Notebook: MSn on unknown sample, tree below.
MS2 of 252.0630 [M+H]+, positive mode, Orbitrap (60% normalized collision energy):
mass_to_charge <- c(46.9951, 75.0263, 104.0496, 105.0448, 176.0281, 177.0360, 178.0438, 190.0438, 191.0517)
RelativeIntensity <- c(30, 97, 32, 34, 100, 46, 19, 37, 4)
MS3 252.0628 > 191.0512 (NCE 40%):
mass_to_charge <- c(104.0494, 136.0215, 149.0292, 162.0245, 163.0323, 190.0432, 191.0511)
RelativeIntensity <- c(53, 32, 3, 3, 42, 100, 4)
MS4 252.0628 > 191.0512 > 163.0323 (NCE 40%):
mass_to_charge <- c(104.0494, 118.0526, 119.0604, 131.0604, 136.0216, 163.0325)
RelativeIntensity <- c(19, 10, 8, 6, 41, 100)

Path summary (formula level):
C11H14N3S2+ -(C2H5S)-> C9H9N3S+ -(CH2N)-> C8H7N2S+
What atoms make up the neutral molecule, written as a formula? C11H13N3S2
Tentative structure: CSCCNc1nc(-c2cccnc2)cs1
